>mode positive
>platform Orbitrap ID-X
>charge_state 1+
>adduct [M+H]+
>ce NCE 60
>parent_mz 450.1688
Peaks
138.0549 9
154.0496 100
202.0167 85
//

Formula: C21H27N3O6S
Precursor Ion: C21H28N3O6S+
Fragments: 202.0167 C7H8NO4S+, 138.0549 C7H8NO2+
Rdbe: 10
Smiles: CCOc1ccc(N(C)C(=O)C2CCCN2S(=O)(=O)c2cc(C(=O)OC)n(C)c2)cc1
Name: METHYL 4-({2-[(4-ETHOXYPHENYL)(METHYL)CARBAMOYL]PYRROLIDIN-1-YL}SULFONYL)-1-METHYL-1H-PYRROLE-2-CARBOXYLATE
